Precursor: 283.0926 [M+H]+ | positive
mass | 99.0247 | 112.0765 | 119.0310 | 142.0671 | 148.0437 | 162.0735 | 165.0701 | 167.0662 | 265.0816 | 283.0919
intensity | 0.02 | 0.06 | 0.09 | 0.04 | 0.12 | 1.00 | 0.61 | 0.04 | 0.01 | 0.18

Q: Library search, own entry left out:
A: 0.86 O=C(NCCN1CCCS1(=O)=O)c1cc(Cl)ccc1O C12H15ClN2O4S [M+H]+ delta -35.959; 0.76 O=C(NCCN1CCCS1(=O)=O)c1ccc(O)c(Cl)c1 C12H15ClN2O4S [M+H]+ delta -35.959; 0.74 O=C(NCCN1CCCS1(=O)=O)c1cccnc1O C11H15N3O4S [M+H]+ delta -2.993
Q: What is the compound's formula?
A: C10H16F2N2O3S
Q: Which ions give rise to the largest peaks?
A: 165.0701 C5H13N2O2S+; 162.0735 C7H10F2NO+; 148.0437 C5H10NO2S+
Q: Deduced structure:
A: CC1C(C(=O)NCCN2CCCS2(=O)=O)C1(F)F
Q: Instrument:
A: Bruker timsTOF Pro 2
Q: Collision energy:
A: 20 eV
Q: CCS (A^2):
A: 156.4
